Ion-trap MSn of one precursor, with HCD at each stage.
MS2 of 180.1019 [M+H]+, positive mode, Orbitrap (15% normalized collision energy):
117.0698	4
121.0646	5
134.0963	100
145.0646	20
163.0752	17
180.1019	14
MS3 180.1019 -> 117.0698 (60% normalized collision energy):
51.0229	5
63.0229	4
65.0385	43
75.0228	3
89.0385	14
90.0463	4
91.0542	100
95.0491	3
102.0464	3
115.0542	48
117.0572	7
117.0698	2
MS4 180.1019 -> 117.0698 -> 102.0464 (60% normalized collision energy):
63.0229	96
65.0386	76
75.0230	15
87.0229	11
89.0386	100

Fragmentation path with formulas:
C10H14NO2+ -(CH5NO2)-> C9H9+ -(CH3)-> C8H6+
Question: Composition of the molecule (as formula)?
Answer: C10H13NO2
Question: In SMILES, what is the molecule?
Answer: Cc1ccc(CC(N)C(=O)O)cc1
